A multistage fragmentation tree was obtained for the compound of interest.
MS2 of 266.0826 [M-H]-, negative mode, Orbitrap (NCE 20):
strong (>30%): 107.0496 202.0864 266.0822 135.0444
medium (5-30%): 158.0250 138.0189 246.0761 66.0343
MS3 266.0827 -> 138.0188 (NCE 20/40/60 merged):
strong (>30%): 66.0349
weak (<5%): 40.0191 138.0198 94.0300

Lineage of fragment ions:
C13H13FNO4- -(C7H9FO)-> C6H4NO3-
Formula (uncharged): C13H14FNO4
SMILES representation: O=C(O)C1CC(F)CN1C(=O)OCc1ccccc1
